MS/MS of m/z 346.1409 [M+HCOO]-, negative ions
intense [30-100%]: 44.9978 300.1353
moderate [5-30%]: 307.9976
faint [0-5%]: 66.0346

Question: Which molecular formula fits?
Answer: C16H19N3O3
Question: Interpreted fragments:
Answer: 300.1353 C16H18N3O3-
Question: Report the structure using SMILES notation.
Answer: O=C(NCCn1cccc1)c1ccc(OC2CCOC2)nc1
Question: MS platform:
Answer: Orbitrap ID-X
Question: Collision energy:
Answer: 20% (normalized)
